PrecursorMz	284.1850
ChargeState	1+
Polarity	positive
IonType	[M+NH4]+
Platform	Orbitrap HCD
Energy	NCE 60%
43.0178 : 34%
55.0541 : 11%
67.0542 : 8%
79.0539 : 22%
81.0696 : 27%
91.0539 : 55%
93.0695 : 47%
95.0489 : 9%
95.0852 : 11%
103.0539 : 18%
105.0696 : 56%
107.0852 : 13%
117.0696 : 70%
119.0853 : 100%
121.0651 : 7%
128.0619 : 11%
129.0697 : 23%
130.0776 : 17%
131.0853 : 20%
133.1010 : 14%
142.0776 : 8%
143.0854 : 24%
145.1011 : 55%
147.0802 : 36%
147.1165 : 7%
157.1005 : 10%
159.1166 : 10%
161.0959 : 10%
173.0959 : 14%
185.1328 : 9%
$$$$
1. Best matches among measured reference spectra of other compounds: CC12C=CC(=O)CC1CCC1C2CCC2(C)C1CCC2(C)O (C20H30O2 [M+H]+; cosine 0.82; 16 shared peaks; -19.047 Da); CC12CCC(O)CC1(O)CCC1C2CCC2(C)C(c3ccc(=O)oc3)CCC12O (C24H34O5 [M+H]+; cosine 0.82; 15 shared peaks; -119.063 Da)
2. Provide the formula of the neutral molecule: C15H22O4
3. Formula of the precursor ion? C15H26NO4+
4. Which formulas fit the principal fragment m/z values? 119.0853 C9H11+, 117.0696 C9H9+, 105.0696 C8H9+
5. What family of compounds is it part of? Alcohols and polyols
6. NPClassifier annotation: Terpenoids; Sesquiterpenoids; Iphionane sesquiterpenoids
7. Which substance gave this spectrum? Cyperanic acid
8. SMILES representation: C=C(C(=O)O)C1CCC2(C)CCC(O)C2(C(C)=O)C1
9. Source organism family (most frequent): Asteraceae
